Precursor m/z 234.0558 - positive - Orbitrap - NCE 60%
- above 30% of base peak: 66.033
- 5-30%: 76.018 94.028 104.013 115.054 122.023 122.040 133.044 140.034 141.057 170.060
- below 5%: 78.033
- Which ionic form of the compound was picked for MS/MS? [M+H]+
- Formula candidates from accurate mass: C10H10F3NS (-0.3 ppm), C9H13Cl2N3 (-0.6 ppm), C8H7N7S (+0.7 ppm), C12H8FNO3 (-1.3 ppm), C6H9FN5O2P (+3.2 ppm); 9 CHNOPSFCl formulas within 5 ppm
- Elemental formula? C12H8FNO3
- Assign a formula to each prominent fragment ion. 141.057 C10H7N+, 140.034 C6H6NO3+, 66.033 C4H4N+
- SMILES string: O=C(O)c1ccnc(Oc2ccccc2F)c1
